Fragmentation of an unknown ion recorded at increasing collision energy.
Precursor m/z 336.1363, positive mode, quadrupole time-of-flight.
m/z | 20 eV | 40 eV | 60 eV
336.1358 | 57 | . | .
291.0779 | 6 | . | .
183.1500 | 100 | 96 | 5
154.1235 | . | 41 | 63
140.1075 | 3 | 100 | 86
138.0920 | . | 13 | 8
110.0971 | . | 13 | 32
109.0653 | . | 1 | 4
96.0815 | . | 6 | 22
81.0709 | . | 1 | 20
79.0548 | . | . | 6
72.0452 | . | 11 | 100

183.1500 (C10H19N2O+) rules the low-energy spectrum, and 72.0452 (C3H6NO+) rules the high-energy one.
Question: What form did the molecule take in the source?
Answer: [M+H]+
Question: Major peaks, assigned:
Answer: 183.1500 C10H19N2O+; 154.1235 C9H16NO+; 140.1075 C8H14NO+; 138.0920 C8H12NO+; 110.0971 C7H12N+; 96.0815 C6H10N+; 81.0709 C6H9+; 72.0452 C3H6NO+
Question: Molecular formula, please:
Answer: C14H20F3N3OS
Question: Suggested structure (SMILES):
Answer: CN(C)C(=O)CC1CCN(Cc2ncc(C(F)(F)F)s2)CC1
